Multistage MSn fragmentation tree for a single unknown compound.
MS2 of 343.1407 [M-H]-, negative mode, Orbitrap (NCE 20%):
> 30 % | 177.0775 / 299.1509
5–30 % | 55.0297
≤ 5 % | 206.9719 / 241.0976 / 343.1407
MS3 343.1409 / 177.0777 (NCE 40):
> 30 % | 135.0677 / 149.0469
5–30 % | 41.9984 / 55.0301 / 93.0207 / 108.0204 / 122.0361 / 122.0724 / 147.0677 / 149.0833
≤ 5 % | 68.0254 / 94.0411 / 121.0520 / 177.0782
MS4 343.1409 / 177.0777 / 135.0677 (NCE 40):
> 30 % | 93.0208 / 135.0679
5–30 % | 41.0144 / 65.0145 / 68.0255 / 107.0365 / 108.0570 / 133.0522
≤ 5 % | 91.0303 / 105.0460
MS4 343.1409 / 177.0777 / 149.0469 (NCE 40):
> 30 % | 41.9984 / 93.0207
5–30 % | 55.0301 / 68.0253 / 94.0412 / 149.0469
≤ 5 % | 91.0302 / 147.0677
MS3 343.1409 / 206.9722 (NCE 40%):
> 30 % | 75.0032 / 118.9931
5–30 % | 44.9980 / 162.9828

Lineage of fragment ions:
C17H19N4O4-, minus C9H10O3 gives C8H9N4O-, minus C2H2O gives C6H7N4-
C17H19N4O4-, minus C9H10O3 gives C8H9N4O-, minus C2H4 gives C6H5N4O-
1. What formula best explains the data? C17H20N4O4
2. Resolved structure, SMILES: COc1cc(C)c(C(=O)N2CCCC2c2nncn2C)cc1C(=O)O
